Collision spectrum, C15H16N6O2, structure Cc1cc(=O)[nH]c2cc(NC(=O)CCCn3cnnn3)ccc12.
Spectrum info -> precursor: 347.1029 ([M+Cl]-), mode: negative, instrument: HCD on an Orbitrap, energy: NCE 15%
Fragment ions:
LARGE, >30%:
311.1262 [C15H15N6O2-]
MEDIUM, 5-30%:
69.0201 [CHN4-], 165.0665, 173.0716 [C10H9N2O-], 181.0655
SMALL, <5%:
347.1035
